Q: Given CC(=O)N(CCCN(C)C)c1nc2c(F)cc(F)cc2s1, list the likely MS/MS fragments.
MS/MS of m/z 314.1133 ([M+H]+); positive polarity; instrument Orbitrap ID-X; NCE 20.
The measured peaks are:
strong (>30%): 227.0449 [C10H9F2N2S+] 269.0555 [C12H11F2N2OS+] 272.1028 [C12H16F2N3S+] 314.1133 [C14H18F2N3OS+]
weak (<5%): 199.0140 [C8H5F2N2S+]
